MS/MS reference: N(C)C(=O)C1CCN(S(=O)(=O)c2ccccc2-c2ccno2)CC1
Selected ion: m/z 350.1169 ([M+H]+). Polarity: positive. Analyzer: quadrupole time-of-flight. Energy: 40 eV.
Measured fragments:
High (>30%) | 153.002 [C7H5O2S+], 208.007 [C9H6NO3S+], 237.033 [C10H9N2O3S+], 249.033 [C11H9N2O3S+]
Mid (5-30%) | 82.066 [C5H8N+], 89.039, 116.050 [C8H6N+], 144.045 [C9H6NO+]
